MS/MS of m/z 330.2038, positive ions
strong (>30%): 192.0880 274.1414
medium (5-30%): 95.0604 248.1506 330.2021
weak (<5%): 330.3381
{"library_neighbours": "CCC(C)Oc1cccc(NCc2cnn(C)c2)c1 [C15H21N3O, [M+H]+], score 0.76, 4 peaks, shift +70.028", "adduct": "[M+H]+", "neutral_mass": "329.1964", "formula": "C16H23N7O", "fragments": "274.1414 C12H16N7O+; 248.1506 C12H18N5O+; 192.0880 C8H10N5O+", "neutral_losses": "C4H8 (butene) to 274.1414", "smiles": "COc1nc(N(C)Cc2cnn(C)c2)nc2c1cnn2C(C)(C)C", "instrument": "Orbitrap ID-X", "collision_energy": "NCE 20"}
